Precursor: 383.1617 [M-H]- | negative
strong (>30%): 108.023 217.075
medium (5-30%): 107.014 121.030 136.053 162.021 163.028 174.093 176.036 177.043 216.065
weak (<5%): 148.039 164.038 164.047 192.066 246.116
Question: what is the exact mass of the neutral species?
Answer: 384.1685
Question: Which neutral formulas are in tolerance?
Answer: C21H24N2O5 (+1.2 ppm), C19H29O6P (-3.1 ppm), C15H29ClN2O7 (+6.9 ppm), C18H34Cl2O2S (+8.6 ppm); 95 CHNOPSFCl formulas within 10 ppm
Question: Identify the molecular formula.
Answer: C21H24N2O5
Question: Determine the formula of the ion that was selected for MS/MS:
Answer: C21H23N2O5-
Question: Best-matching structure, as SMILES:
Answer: CCOc1cc(C(=O)N2CCC(C(=O)O)CC2)ccc1OCc1cccnc1
Question: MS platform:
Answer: Bruker timsTOF Pro 2
Question: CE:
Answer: 60 eV
Question: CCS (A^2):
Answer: 191.0
